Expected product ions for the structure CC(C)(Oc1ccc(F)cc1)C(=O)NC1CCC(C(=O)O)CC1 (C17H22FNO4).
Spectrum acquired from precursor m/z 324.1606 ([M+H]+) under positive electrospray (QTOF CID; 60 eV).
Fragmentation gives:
major, above 30% of base peak | 81.0705 79.0547
moderate, 5-30% | 77.0388 96.0816 86.0606
minor, below 5% | 88.0759 109.0644 80.0630 95.0294
Ion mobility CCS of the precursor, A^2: 179.7
